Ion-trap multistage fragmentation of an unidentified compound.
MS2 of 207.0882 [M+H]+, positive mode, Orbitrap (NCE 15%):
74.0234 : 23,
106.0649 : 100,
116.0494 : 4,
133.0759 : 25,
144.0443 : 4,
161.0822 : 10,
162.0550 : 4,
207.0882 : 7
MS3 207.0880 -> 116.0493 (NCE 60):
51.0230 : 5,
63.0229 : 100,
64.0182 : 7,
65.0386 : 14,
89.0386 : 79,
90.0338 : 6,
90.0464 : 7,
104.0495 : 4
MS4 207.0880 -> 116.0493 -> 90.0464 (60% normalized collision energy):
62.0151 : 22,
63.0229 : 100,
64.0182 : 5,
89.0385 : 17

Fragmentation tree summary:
C9H11N4O2+ -(CH5N3O2)-> C8H6N+ -(CN)-> C7H6+
Q: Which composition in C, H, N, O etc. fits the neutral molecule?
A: C9H10N4O2
Q: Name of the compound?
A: 4-Azido-L-phenylalanine
Q: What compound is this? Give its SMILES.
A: [N-]=[N+]=Nc1ccc(CC(N)C(=O)O)cc1
